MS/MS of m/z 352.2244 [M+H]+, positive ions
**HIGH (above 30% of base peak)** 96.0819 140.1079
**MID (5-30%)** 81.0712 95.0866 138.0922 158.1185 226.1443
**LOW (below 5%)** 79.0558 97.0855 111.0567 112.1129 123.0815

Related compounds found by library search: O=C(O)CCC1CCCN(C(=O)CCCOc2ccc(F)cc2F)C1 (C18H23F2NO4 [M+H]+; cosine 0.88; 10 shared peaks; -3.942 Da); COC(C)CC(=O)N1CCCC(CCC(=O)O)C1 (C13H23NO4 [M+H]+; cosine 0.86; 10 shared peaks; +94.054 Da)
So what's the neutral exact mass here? 351.2158
Which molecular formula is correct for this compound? C18H29N3O4
Fragment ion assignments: 226.1443 C12H20NO3+; 140.1079 C8H14NO+; 96.0819 C6H10N+; 95.0866 C7H11+; 81.0712 C6H9+
Rings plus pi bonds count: 6
Proposed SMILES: CC(C)(C)c1noc(CCCC(=O)N2CCCC(CCC(=O)O)C2)n1
Which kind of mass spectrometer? Bruker timsTOF Pro 2
CE: 60 eV
Collision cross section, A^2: 188.4
